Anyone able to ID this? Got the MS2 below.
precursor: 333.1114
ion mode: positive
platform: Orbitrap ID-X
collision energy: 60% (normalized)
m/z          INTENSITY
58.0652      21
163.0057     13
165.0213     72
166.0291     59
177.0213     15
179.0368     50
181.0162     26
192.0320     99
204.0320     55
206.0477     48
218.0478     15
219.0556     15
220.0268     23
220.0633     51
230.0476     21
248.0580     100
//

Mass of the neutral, [M+H]+ basis: 333.1114 - 1.0073 = 332.1041 Da
Of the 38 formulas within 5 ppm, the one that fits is C16H17ClN4O2 (+0.4 ppm, RDBE 10).
Annotated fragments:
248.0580 C12H11ClN3O+, loss of C4H7NO
220.0633 C11H11ClN3+, loss of C5H7NO2
204.0320 C10H7ClN3+, loss of C6H11NO2
192.0320 C9H7ClN3+, loss of C7H11NO2
165.0213 C8H6ClN2+, loss of C8H12N2O2
Correct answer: O=C(NC1CC1)C1CN(c2cnc3cc(Cl)ccc3n2)CCO1 with formula C16H17ClN4O2
